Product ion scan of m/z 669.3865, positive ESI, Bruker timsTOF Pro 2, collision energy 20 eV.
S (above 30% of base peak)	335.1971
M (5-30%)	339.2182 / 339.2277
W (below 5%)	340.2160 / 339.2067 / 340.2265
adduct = [2M+H]+
formula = C18H26N2O4
